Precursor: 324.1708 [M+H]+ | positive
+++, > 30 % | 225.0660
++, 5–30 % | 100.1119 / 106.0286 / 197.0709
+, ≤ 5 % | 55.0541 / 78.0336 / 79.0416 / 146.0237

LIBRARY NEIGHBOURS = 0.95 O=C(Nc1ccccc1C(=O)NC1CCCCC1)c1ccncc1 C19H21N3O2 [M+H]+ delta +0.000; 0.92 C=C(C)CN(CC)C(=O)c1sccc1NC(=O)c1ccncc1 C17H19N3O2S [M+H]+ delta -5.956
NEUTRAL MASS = 323.1634
CANDIDATE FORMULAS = C19H21N3O2 (+0.5 ppm), C16H22FN3O3 (-3.1 ppm), C14H21F4N3O (+4.5 ppm); 14 CHNOPSFCl formulas within 5 ppm
FORMULA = C19H21N3O2
PRECURSOR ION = C19H22N3O2+
FRAGMENTS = 225.0660 C13H9N2O2+, 197.0709 C12H9N2O+, 146.0237 C8H4NO2+, 106.0286 C6H4NO+, 100.1119 C6H14N+
GROUPS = amide; benzene ring; pyridine
SMILES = O=C(Nc1ccccc1C(=O)N1CCCCCC1)c1ccncc1
INSTRUMENT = Orbitrap ID-X
COLLISION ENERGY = NCE 60
